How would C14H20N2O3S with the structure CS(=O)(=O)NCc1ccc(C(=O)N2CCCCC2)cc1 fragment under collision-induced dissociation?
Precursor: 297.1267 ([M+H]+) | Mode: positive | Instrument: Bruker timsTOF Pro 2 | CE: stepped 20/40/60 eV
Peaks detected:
297.1282   100 <C14H21N2O3S+>
132.0454   24 <C8H6NO+>
212.0384   14 <C9H10NO3S+>
104.0508   11 <C7H6N+>
91.0557   10 <C7H7+>
202.1234   8 <C13H16NO+>
105.0586   6 <C7H7N+>
174.1286   5 <C12H16N+>
189.1158   3 <C12H15NO+>
77.0404   3
190.1234   3 <C12H16NO+>
104.0268   2 <C7H4O+>
105.0343   2 <C7H5O+>
217.1342   2 <C13H17N2O+>
Collision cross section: 172.6
